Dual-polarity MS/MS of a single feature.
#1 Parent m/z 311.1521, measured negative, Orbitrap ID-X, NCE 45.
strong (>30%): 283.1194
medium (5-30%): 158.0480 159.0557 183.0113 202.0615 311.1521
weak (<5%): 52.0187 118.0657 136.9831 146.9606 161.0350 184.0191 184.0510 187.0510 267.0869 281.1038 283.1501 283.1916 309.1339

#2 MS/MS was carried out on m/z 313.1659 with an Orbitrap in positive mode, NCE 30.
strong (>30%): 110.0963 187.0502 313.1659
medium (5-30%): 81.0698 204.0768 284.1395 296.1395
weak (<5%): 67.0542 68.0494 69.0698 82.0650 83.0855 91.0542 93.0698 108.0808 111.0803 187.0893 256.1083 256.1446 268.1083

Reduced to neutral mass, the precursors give 312.1594 from 311.1521 as [M-H]-, 312.1586 from 313.1659 as [M+H]+.
Question: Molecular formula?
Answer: C17H20N4O2
Question: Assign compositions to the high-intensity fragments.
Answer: from the [M-H]- precursor, 283.1194 C15H15N4O2-, 281.1038 C15H13N4O2-, 202.0615 C10H8N3O2-, 159.0557 C9H7N2O-, 158.0480 C9H6N2O-
Question: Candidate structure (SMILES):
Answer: Cc1nc2cc(C(=O)NC3CCNC34CCC4)ccc2c(=O)[nH]1
